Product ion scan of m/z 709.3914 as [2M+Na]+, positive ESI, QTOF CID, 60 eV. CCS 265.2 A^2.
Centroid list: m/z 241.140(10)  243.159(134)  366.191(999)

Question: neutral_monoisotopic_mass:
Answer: 343.2008
Question: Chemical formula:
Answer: C18H25N5O2
